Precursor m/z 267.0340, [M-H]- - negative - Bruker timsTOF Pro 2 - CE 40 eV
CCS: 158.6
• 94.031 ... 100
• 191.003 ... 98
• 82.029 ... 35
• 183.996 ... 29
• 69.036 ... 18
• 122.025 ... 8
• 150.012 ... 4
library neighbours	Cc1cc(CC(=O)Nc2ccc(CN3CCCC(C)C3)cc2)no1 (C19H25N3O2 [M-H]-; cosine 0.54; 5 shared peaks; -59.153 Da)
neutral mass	268.0415
formula	C12H10ClFN2O2
fragments	150.012 C8H5ClN-, 122.025 C6H4NO2-, 82.029 C4H4NO-
smiles	Cc1cc(CC(=O)Nc2ccc(Cl)cc2F)no1
